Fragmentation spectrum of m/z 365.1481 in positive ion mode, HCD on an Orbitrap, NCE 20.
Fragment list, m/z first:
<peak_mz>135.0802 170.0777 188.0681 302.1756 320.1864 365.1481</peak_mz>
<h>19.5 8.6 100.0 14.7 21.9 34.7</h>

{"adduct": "[M+H-H2O]+", "neutral_mass": "382.1504", "formula": "C19H21F3N2O3", "smiles": "COc1ccc(CCNC(=O)NCC(O)c2ccc(C(F)(F)F)cc2)cc1"}
